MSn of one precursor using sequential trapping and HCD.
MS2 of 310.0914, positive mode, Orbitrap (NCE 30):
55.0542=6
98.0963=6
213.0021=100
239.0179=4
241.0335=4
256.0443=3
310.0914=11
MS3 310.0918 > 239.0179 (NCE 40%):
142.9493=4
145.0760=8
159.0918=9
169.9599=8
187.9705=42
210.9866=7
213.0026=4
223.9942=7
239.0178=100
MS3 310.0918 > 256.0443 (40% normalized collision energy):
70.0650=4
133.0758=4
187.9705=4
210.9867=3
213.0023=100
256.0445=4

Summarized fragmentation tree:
C14H21BrN3+ -(C4H9N)-> C10H12BrN2+
C14H21BrN3+ -(C4H6)-> C10H15BrN3+
{"adduct": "[M+H]+", "formula": "C14H20BrN3", "smiles": "Cc1nc(N2CCN(CC3CC3)CC2)ccc1Br"}
